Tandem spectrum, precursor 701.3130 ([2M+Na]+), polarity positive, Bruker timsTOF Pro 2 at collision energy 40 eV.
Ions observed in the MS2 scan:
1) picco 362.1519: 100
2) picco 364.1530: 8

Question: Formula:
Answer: C16H25N3O3S
